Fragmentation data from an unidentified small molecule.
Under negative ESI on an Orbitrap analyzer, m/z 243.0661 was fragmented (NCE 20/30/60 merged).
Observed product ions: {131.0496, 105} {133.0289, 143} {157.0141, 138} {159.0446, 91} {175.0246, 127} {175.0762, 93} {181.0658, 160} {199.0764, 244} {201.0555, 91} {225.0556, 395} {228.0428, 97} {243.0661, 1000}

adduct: [M-H]-
formula: C14H12O4
smiles: c1(C=Cc2cc(O)cc(O)c2)c(O)cccc1O
name: Gnetol
main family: Gnetaceae
